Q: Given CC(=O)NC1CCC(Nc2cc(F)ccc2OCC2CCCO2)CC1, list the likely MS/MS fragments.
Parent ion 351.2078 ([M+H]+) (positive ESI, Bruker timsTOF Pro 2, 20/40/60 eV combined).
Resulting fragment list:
```
79.0547 <65> <C6H7+>,
81.0703 <244> <C6H9+>,
98.0969 <109> <C6H12N+>,
140.1077 <999> <C8H14NO+>,
212.1085 <111> <C11H15FNO2+>,
351.2081 <23> <C19H28FN2O3+>
```
CCS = 189.4
